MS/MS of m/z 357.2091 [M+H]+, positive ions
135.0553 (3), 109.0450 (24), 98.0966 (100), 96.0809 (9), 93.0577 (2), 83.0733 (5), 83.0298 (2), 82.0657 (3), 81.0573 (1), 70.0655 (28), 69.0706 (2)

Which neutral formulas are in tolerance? C17H26F2N4O2 (-1.6 ppm), C20H25FN4O (+1.6 ppm), C16H31ClF2N2O2 (-6.7 ppm); 45 CHNOPSFCl formulas within 10 ppm
Suggest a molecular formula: C20H25FN4O
Structural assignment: CN1CCC(N(Cc2ccccc2F)C(=O)NCc2ccncc2)CC1
Instrument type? Bruker timsTOF Pro 2
Which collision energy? 60 eV
CCS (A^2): 183.8
